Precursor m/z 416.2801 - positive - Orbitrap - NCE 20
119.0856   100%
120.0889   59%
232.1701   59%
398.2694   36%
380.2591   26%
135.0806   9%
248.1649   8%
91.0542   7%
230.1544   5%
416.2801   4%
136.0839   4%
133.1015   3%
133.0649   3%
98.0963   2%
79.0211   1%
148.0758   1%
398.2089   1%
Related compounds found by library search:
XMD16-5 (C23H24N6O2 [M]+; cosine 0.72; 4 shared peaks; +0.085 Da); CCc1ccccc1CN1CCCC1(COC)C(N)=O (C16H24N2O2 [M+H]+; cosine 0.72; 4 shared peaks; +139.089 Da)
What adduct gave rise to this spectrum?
[M+H]+
What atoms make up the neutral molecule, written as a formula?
C25H37NO4
Note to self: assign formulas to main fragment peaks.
398.2694 C25H36NO3+, 380.2591 C25H34NO2+, 248.1649 C15H22NO2+, 232.1701 C15H22NO+, 230.1544 C15H20NO+, 135.0806 C9H11O+, 119.0856 C9H11+, 91.0542 C7H7+
What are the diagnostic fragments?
91.0542 = benzyl/tropylium
What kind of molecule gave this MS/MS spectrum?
Benzene and substituted derivatives / Benzyl alcohols
Functional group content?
phenol; alcohol; secondary amine; benzene ring
Identity:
salmeterol
Assigned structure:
OCc1cc(C(O)CNCCCCCCOCCCCc2ccccc2)ccc1O
